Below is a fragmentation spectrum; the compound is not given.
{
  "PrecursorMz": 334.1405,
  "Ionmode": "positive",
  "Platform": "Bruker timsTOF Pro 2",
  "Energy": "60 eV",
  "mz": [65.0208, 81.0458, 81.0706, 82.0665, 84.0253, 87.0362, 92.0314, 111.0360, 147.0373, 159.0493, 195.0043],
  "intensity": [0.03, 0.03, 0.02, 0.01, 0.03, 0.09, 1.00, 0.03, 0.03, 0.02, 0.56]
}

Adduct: [M+H]+
Formula: C14H21F2N3O2S
Smiles: CC(C)(C)C1=CCN(S(=O)(=O)c2cnn(CC(F)F)c2)CC1
